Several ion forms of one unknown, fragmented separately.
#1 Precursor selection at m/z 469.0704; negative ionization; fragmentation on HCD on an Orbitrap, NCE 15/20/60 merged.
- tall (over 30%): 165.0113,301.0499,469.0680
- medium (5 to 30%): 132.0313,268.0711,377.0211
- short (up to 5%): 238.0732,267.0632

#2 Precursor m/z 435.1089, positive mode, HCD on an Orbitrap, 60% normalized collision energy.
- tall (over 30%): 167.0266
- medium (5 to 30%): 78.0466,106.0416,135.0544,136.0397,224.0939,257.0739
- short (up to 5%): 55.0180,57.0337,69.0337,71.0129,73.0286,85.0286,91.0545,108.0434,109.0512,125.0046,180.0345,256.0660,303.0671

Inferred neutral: 434.1010 from 469.0704 as [M+Cl]-; 434.1016 from 435.1089 as [M+H]+
Formula: C17H18N6O6S
Fragments: from the [M+Cl]- precursor, 132.0313 C5H2N5-
Smiles: Nc1nc(SCc2ccc([N+](=O)[O-])cc2)c2ncn(C3OC(CO)C(O)C3O)c2n1
Name: NBTGR
